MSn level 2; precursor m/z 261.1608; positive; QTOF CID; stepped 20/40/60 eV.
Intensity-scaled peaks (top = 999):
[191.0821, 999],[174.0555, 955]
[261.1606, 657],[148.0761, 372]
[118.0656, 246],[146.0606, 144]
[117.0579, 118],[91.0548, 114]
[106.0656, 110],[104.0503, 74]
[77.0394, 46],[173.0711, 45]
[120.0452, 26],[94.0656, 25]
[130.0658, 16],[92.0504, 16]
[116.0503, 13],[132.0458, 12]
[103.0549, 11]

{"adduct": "[M+H]+", "formula": "C15H20N2O2", "smiles": "O=C(NC(CC)CC)c1ccc2c(c1)CCC(=O)N2"}
